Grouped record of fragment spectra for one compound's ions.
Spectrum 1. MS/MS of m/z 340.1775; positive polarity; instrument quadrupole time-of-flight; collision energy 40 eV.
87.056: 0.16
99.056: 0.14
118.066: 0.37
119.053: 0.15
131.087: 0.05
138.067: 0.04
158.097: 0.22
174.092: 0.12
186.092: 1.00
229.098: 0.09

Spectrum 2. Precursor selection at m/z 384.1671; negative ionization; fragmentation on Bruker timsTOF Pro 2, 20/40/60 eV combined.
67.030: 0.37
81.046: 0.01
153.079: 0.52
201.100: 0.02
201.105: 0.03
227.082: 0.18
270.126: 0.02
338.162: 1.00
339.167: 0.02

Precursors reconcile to 339.1702 from 340.1775 as [M+H]+; 339.1689 from 384.1671 as [M+HCOO]-.
Formula	C18H21N5O2
Fragments	from the [M+H]+ precursor, 186.092 C12H12NO+; 158.097 C11H12N+; 118.066 C8H8N+; 99.056 C4H7N2O+; 87.056 C3H7N2O+
Smiles	Cc1ccc(-c2nc(CCNC(=O)NCCn3ccnc3)co2)cc1
